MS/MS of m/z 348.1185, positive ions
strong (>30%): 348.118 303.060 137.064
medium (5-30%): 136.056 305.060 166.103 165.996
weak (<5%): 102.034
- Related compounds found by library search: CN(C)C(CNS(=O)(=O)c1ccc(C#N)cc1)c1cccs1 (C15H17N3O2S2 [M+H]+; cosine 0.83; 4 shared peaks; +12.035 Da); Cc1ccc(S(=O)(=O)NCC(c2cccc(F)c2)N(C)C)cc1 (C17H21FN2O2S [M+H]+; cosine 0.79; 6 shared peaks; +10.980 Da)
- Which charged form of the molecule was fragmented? [M+H]+
- Formula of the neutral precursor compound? C17H18FN3O2S
- Which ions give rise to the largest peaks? 303.060 C15H12FN2O2S+; 166.103 C10H13FN+; 165.996 C7H4NO2S+; 136.056 C8H7FN+
- What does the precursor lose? C2H7N (dimethylamine or ethylamine) to 303.060
- Ring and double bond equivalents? 10
- Annotation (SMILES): CN(C)C(CNS(=O)(=O)c1cccc(C#N)c1)c1cccc(F)c1
- Instrument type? Bruker timsTOF Pro 2
- CE: 20 eV
- CCS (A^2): 183.4
